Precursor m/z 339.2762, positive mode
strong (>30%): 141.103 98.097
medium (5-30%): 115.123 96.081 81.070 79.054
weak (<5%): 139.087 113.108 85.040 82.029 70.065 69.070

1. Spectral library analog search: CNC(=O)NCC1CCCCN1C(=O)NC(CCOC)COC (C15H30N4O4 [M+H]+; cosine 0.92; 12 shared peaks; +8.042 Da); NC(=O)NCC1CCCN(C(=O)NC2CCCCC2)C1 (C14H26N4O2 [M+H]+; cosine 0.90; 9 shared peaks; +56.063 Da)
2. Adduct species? [M+H]+
3. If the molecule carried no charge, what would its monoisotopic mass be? 338.2682
4. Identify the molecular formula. C18H34N4O2
5. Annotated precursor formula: C18H35N4O2+
6. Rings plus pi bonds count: 4
7. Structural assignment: C(NC(=O)N1CCCCC1CNC(=O)NC)C1CCCCC1CC
8. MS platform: Bruker timsTOF Pro 2
9. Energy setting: 60 eV
10. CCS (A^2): 190.5
